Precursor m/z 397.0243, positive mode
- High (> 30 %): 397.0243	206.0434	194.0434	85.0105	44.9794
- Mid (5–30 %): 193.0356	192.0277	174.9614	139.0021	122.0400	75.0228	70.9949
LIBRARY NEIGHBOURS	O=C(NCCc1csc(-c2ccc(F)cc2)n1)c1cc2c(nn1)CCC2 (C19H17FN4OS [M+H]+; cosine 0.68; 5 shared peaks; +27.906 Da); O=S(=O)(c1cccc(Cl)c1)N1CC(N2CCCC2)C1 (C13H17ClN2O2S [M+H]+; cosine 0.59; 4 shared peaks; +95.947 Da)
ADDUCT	[M+H]+
CANDIDATE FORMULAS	C17H14ClFN2O2S2 (+0.2 ppm), C13H13FO11S (+1.9 ppm), C18H10ClN4O3P (-2.2 ppm), C10H16ClF6O3PS (+5.0 ppm); 126 CHNOPSFCl formulas within 5 ppm
FORMULA	C17H14ClFN2O2S2
SMILES	O=S(=O)(NCCc1csc(-c2ccc(F)cc2)n1)c1cccc(Cl)c1
INSTRUMENT	Orbitrap ID-X, MSn scans merged into one pseudo-MS2
COLLISION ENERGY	NCE 20/40/45/60 merged
